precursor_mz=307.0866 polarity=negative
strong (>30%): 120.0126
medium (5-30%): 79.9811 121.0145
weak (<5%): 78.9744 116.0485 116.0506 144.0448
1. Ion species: [M-H]-
2. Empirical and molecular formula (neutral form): C13H16N4O3S
3. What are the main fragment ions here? 120.0126 C3H6NO2S-, 79.9811 H2NO2S-, 78.9744 HNO2S-
4. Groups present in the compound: alcohol; sulfonamide; benzene ring
5. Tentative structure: O=S(=O)(NCc1cn(-c2ccccc2CO)nn1)C1CC1
6. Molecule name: N-({1-[2-(hydroxymethyl)phenyl]-1H-1,2,3-triazol-4-yl}methyl)cyclopropanesulfonamide
7. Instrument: Bruker timsTOF Pro 2
8. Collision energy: stepped 20/40/60 eV
9. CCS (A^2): 169.4
